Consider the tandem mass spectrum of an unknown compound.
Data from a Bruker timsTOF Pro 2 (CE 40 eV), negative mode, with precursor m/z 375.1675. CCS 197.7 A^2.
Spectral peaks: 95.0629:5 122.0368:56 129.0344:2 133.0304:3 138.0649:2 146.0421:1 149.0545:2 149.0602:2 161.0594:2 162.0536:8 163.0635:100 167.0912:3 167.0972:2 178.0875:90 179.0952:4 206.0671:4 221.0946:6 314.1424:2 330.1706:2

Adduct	[M+HCOO]-
Fragments	221.0946 C11H13N2O3-; 179.0952 C8H11N4O-; 178.0875 C10H12NO2-; 163.0635 C7H7N4O-; 95.0629 C5H7N2-
Formula	C17H22N4O3
Groups	methoxy; urea; benzene ring; pyrazole
Smiles	COc1cccc2c1OCC(NC(=O)NCCc1ccnn1C)C2
